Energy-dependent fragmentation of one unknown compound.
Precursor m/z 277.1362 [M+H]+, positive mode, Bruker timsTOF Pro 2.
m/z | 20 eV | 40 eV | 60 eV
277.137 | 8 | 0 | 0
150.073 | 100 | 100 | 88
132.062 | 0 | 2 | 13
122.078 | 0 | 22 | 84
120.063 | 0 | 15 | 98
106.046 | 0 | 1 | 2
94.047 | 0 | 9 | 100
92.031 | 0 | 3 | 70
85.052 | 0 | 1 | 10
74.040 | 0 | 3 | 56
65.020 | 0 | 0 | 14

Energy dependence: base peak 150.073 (C6H10F2NO+) at low CE -> 94.047 (C3H6F2N+) at high CE.
{"formula": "C12H18F2N2O3", "smiles": "C(C(F)F)N1CCOCC1C(=O)NC1C2COCC21"}
